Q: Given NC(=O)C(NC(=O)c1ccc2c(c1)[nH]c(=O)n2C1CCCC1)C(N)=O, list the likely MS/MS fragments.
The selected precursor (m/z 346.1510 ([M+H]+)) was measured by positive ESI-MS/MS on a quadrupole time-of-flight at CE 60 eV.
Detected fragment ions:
• (233.067 : 3)
• (200.043 : 2)
• (190.061 : 7)
• (188.046 : 46)
• (179.045 : 4)
• (178.062 : 13)
• (172.050 : 14)
• (161.035 : 77)
• (160.050 : 5)
• (147.055 : 5)
• (133.040 : 100)
• (117.045 : 3)
• (105.045 : 49)
• (78.034 : 4)
